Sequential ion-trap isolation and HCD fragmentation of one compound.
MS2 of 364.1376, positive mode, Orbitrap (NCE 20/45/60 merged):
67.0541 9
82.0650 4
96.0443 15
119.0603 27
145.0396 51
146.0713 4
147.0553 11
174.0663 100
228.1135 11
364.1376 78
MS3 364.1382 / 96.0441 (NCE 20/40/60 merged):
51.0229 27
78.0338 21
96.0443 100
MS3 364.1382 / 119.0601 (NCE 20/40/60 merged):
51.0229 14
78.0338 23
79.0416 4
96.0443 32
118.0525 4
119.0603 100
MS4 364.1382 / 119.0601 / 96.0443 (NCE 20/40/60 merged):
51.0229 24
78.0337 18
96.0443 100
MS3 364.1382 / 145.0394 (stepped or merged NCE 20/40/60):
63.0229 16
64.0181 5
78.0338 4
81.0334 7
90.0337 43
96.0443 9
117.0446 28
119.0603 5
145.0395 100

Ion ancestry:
C17H17F3N5O+, minus C12H11F3N4 gives C5H6NO+
C17H17F3N5O+, minus C10H10F3N3O gives C7H7N2+
C17H17F3N5O+, minus C9H12F3N3 gives C8H5N2O+
ADDUCT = [M+H]+
FORMULA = C17H16F3N5O
SMILES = O=C(c1cnc2ccccn12)N1CCC(n2ccc(C(F)(F)F)n2)CC1
